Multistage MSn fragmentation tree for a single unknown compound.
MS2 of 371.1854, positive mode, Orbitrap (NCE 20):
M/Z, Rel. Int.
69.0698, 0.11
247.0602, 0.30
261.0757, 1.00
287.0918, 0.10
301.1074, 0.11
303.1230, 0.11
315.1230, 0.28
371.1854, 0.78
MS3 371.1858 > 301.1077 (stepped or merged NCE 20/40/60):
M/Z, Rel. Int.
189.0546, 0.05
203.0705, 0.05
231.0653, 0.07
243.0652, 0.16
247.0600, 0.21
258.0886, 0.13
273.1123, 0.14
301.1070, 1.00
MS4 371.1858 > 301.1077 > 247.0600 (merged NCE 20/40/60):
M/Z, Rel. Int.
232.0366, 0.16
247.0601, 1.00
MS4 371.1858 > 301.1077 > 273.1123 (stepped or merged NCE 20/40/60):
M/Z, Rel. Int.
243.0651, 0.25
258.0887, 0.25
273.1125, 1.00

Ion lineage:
C22H27O5+ -(C5H10)-> C17H17O5+ -(C4H6)-> C13H11O5+
C22H27O5+ -(C5H10)-> C17H17O5+ -(CO)-> C16H17O4+
What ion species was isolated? [M+H]+. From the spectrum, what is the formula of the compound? C22H26O5. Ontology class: Naphthofurans. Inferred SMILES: COC1=C(C)C(=O)c2c(cc(O)c3c2OC(C)C3(C)CCC=C(C)C)C1=O. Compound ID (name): Furaquinocin C.
